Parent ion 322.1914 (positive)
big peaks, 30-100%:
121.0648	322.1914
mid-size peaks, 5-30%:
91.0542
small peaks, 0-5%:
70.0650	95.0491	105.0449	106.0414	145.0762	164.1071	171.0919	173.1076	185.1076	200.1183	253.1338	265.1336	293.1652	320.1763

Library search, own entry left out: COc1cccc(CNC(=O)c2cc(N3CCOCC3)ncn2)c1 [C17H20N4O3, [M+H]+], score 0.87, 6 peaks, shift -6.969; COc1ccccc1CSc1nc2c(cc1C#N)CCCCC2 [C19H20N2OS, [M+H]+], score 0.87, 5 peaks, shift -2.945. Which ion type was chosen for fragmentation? [M+H]+. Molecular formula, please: C20H23N3O. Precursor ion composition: C20H24N3O+. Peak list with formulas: 173.1076 C11H13N2+, 164.1071 C10H14NO+, 145.0762 C9H9N2+, 121.0648 C8H9O+, 91.0542 C7H7+. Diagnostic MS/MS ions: 121.0648 = methoxybenzyl; 91.0542 = benzyl/tropylium. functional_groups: methoxy, tertiary amine, benzene ring, piperidine, imidazole. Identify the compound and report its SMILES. n1c(C2CCCN(Cc3ccc(OC)cc3)C2)[nH]c2ccccc12. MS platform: Orbitrap ID-X. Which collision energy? merged NCE 20/45/60.
